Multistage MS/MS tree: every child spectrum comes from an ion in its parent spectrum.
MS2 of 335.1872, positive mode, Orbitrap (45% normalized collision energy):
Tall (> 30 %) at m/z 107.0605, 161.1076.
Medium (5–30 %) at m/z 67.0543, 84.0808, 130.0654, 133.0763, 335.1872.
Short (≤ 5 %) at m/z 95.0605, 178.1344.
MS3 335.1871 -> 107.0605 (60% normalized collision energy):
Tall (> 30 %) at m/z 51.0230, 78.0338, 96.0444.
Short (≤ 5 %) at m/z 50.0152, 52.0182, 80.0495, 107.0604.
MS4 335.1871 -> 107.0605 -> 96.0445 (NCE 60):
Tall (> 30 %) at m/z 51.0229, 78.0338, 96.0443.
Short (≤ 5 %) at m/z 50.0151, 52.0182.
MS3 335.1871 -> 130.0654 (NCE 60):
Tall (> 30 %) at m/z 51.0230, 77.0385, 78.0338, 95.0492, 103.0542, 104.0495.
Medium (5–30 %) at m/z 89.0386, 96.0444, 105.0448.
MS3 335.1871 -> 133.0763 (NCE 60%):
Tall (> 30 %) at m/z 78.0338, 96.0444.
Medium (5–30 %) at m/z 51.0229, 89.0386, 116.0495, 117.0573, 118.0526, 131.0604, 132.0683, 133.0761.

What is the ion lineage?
C20H23N4O+ -(C14H16N2O)-> C6H7N2+
C20H23N4O+ -(C11H15N3O)-> C9H8N+
C20H23N4O+ -(C12H14N2O)-> C8H9N2+
The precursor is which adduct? [M+H]+
Elemental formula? C20H22N4O
What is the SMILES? N#Cc1ccc(CCC(=O)NCC2CCCN2c2ccccn2)cc1
Name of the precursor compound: 3-(4-cyanophenyl)-N-((1-(pyridin-2-yl)pyrrolidin-2-yl)methyl)propanamide
